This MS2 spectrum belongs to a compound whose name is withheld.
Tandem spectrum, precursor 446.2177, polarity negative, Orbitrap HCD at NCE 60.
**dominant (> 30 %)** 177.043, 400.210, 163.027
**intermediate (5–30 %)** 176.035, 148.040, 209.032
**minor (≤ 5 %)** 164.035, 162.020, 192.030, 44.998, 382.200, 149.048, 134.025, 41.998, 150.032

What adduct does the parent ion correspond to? [M+HCOO]-
Empirical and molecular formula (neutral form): C23H31NO5
Best-matching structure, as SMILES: CC1CCC2C(C)(C)C(O)C(O)CC2(C)C12Cc1c(O)cc3c(c1O2)CNC3=O
Library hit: Chartarlactam J
What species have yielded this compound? Stachybotrys chartarum
